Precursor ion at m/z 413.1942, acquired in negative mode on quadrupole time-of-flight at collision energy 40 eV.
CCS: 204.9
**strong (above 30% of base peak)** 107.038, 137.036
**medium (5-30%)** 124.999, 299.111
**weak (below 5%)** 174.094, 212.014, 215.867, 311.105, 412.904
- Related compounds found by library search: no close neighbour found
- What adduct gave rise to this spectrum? [M-H]-
- Molecular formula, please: C20H26N6O4
- Can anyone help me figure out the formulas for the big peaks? 137.036 C6H5N2O2-
- Notes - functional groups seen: amide; lactam; nitro; pyridine; pyrazole
- Which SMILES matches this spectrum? Cc1ncc([N+](=O)[O-])cc1C(=O)NCC1CC(=O)N(C(C)(C)C)C1c1cnn(C)c1
